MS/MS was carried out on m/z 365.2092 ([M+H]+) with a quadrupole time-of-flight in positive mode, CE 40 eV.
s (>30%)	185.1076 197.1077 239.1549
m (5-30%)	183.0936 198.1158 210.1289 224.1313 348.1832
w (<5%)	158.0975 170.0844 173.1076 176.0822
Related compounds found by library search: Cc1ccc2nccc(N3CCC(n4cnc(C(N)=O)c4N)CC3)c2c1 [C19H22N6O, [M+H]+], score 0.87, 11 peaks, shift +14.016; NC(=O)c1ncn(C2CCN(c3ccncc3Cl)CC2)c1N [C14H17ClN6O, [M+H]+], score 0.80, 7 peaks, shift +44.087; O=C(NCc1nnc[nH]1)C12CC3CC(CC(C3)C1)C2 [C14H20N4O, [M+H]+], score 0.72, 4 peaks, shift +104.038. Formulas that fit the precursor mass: C17H33O6P (+1.2 ppm), C20H24N6O (+2.1 ppm), C12H28F4N6S (-3.6 ppm), C15H30FN4O3P (-5.6 ppm), C13H29N6O4P (+8.6 ppm); 42 CHNOPSFCl formulas within 10 ppm. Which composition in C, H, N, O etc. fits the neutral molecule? C20H24N6O. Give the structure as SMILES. Cc1cnc2c(C)cccc2c1N1CCC(n2cnc(C(N)=O)c2N)CC1.
